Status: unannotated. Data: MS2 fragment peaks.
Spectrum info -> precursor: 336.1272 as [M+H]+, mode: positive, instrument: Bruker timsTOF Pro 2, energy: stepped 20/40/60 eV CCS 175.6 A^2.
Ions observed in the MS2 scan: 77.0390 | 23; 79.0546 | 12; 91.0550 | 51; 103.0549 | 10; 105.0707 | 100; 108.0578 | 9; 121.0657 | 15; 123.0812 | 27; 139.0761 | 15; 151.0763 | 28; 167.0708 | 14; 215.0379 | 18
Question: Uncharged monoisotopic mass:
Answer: 335.1191
Question: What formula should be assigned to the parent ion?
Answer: C17H22NO4S+
Question: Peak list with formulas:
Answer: 151.0763 C9H11O2+; 123.0812 C8H11O+; 105.0707 C8H9+; 91.0550 C7H7+; 77.0390 C6H5+
Question: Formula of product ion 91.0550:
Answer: C7H7+
Question: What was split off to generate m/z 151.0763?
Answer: C8H11NO2S
Question: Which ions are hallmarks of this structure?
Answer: 91.0550 = benzyl/tropylium, 77.0390 = phenyl
Question: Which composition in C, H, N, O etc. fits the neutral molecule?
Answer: C17H21NO4S
Question: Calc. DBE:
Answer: 8
Question: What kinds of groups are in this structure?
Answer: methoxy, sulfonamide, benzene ring
Question: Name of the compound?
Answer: 2,5-dimethoxy-4-methyl-N-(2-phenylethyl)benzene-1-sulfonamide
Question: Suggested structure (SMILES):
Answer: COc1cc(S(=O)(=O)NCCc2ccccc2)c(OC)cc1C
